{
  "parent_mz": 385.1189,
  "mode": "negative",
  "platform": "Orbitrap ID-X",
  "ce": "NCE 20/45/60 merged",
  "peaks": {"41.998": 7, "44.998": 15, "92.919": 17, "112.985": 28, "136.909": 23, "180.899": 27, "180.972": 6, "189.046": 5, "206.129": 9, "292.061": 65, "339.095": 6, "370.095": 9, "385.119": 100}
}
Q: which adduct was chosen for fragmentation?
[M-H]-
Monoisotopic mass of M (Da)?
386.1267
Which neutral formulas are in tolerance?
C12H24Cl2F4N4O (-0.4 ppm), C23H18N2O4 (-1.2 ppm), C14H17F3N8S (+3.3 ppm), C10H22F4N4O5S (+3.8 ppm), C24H14N6 (-4.7 ppm); 72 CHNOPSFCl formulas within 5 ppm
What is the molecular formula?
C23H18N2O4
Major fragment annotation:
370.095 C22H14N2O4-, 292.061 C17H10NO4-, 189.046 C13H5N2-, 41.998 CNO-
Annotated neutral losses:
CH3 (a methyl radical) to 370.095
Which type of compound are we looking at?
Organic oxygen compounds > Organooxygen compounds
Deduced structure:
COc1ccc(C(=O)c2oc3cc(NC(=O)c4ccncc4)ccc3c2C)cc1
